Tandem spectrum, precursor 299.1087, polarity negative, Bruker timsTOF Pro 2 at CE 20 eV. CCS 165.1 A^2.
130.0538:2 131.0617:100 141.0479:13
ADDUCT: [M-H]-
FORMULA: C14H16N6S
FRAGMENTS: 141.0479 C6H9N2S-
RDBE: 10
SMILES: Cc1ccc(-n2nnnc2SCCCc2cn[nH]c2)cc1
